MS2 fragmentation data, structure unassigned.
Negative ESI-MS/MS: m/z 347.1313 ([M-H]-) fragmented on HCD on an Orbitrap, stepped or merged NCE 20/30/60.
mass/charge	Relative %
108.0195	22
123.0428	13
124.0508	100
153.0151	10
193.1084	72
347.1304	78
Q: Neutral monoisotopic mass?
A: 348.1398
Q: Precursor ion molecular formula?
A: C17H17F2N4O2-
Q: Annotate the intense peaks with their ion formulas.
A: 193.1084 C9H13N4O-, 124.0508 C5H6N3O-, 123.0428 C5H5N3O-, 108.0195 C4H2N3O-
Q: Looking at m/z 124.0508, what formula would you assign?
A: C5H6N3O-
Q: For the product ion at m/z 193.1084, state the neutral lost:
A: C8H4F2O
Q: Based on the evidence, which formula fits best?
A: C17H18F2N4O2
Q: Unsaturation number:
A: 10
Q: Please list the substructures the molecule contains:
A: amide; benzene ring; pyrrolidine; pyrazole; aryl fluoride
Q: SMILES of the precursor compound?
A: CC(=O)Nc1cnn(C2CCN(C(=O)Cc3ccc(F)cc3F)C2)c1
Q: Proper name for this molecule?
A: N-(1-{1-[2-(2,4-difluorophenyl)acetyl]pyrrolidin-3-yl}-1H-pyrazol-4-yl)acetamide
